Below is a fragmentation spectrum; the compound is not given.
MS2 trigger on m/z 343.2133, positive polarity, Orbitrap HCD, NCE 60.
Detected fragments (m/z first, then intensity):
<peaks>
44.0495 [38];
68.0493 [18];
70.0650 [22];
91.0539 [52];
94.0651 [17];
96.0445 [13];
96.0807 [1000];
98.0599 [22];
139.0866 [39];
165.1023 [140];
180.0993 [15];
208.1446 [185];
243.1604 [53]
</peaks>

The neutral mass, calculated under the [M+H]+ assumption, is 343.2133 - 1.0073 = 342.2060 Da.
Within 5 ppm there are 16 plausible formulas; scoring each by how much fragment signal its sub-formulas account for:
C19H26N4O2 +1.3 ppm, 99%
C16H27FN4O3 -2.0 ppm, 96%
C17H31N2O3P -3.5 ppm, 84%
C14H27ClN8 +3.8 ppm, 92%
C18H31ClN2O2 -4.0 ppm, 84%
Best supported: C19H26N4O2, mass error +1.3 ppm, RDBE 9.
Identify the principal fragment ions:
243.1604 C14H19N4+, loss of C5H8O2
208.1446 C11H18N3O+, loss of C8H9NO
165.1023 C9H13N2O+, loss of C10H14N2O
139.0866 C7H11N2O+, loss of C12H16N2O
96.0807 C6H10N+, loss of C13H17N3O2
91.0539 C7H7+, loss of C12H20N4O2; benzyl/tropylium
44.0495 C2H6N+, loss of C17H21N3O2
The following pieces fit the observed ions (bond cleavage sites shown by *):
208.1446 *CN1CCC(c2nnc(C(C)C)o2)CC1
96.0807 *CN1CCC(*)CC1
91.0539 *Cc1ccccc1
We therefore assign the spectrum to CC(C)c1nnc(C2CCN(CC(=O)NCc3ccccc3)CC2)o1, a compound of formula C19H26N4O2.
